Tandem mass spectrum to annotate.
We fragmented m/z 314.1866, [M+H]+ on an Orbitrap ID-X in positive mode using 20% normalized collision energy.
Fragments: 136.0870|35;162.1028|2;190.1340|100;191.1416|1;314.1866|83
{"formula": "C18H23N3O2", "groups": "methoxy, benzene ring, piperidine, pyrimidine", "smiles": "COc1ccc(OC2CCN(c3ncc(C)c(C)n3)CC2)cc1", "name": "2-[4-(4-methoxyphenoxy)piperidin-1-yl]-4,5-dimethylpyrimidine"}
